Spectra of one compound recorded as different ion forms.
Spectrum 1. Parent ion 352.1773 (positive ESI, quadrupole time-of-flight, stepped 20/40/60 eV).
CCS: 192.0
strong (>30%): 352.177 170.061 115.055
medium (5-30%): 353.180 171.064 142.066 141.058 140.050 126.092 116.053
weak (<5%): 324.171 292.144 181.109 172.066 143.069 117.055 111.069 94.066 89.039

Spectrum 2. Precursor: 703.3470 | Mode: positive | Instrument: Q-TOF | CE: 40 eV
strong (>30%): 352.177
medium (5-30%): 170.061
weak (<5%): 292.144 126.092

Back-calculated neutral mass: 351.1700 from 352.1773 as [M+H]+; 351.1699 from 703.3470 as [2M+H]+.
formula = C19H21N5O2
fragments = from the [2M+H]+ precursor, 352.177 C19H22N5O2+, 170.061 C11H8NO+
smiles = c1cc(C2(C#N)CC2)ccc1C(=O)N1CC(OC)C(c2cn(C)nn2)C1
